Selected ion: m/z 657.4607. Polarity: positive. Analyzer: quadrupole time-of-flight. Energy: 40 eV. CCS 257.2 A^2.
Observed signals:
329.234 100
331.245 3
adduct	[2M+H]+
formula	C19H28N4O
fragments	329.234 C19H29N4O+
